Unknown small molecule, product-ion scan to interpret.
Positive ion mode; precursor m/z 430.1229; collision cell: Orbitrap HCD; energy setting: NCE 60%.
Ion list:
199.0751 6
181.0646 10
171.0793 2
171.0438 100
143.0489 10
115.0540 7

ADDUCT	[M+H]+
NEUTRAL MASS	429.1159
PRECURSOR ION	C21H21FN3O4S+
FRAGMENTS	199.0751 C13H11O2+; 181.0646 C13H9O+; 171.0438 C11H7O2+; 143.0489 C10H7O+; 115.0540 C9H7+
FORMULA	C21H20FN3O4S
RDBE	13
GROUPS	amide; aniline nitrogen; sulfonamide; benzene ring; aryl fluoride
SMILES	CCOc1ccc2ccccc2c1C(=O)Nc1cc2c(cc1F)N(C)S(=O)(=O)N2C
